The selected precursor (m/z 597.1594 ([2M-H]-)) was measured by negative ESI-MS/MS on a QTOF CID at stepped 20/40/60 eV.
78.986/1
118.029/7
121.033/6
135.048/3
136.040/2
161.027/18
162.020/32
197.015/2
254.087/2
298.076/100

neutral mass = 299.0827
formula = C13H17NO5S
fragments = 298.076 C13H16NO5S-, 162.020 C8H4NO3-, 161.027 C6H9O3S-, 135.048 C5H11O2S-, 121.033 C4H9O2S-, 118.029 C7H4NO-
smiles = c1cc(NC(=O)CS(=O)(=O)C(C)(C)C)cc(C(=O)O)c1
